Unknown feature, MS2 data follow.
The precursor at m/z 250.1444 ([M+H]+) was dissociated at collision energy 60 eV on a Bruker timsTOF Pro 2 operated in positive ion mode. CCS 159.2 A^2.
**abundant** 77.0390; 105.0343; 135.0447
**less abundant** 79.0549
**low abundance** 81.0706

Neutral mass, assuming [M+H]+: 250.1444 - 1.0073 = 249.1371 Da.
Against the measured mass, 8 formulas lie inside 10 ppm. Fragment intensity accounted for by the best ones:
C11H20FNO4 -2.1 ppm, 50%
C14H19NO3 +2.5 ppm, 100%
C12H16FN5 -7.4 ppm, 60%
C7H16FN7O2 +8.7 ppm, 50%
Under C14H19NO3, m/z 135.0447 reads as C8H7O2+; under C12H16FN5 it has no valid formula.
Going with C14H19NO3 here - most fragments fit it, +2.5 ppm off, RDBE 6.
How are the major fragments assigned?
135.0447 C8H7O2+, loss of C6H13NO
105.0343 C7H5O+, loss of C7H15NO2
79.0549 C6H7+, loss of C8H13NO3
77.0390 C6H5+, loss of C8H15NO3; phenyl
The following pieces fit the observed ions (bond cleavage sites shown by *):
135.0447 *Cc1cccc2c1OCO2
79.0549 *C1CCC(*)CC1
Structure: OC1CCC(NCc2cccc3c2OCO3)CC1 (C14H19NO3).
